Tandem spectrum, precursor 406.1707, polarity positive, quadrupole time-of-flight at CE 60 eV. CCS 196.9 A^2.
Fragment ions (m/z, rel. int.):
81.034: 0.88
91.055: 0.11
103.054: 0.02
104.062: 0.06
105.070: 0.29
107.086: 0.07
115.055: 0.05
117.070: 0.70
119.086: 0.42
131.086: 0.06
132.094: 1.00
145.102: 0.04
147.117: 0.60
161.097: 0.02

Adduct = [M+H]+
Neutral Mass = 405.1623
Formula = C22H23N5OS
Groups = thioether; benzene ring; furan
Smiles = CC(C)(C)c1ccc(CSc2nnc(-c3cnccn3)n2Cc2ccco2)cc1
